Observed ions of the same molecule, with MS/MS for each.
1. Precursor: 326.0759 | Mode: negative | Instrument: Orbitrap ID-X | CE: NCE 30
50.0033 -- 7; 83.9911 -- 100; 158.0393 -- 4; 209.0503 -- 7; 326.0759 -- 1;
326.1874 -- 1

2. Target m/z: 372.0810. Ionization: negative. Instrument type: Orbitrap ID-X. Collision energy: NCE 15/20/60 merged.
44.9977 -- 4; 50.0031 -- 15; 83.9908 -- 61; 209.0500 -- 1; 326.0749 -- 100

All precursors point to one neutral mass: 327.0832 from 326.0759 as [M-H]-; 327.0828 from 372.0810 as [M+HCOO]-.
- Give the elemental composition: C12H17N5O2S2
- Major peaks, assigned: from the [M+HCOO]- precursor, 326.0749 C12H16N5O2S2-; 83.9908 C3H2NS-
- SMILES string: COCCc1nsc(NC(C)CNC(=O)c2ccsn2)n1
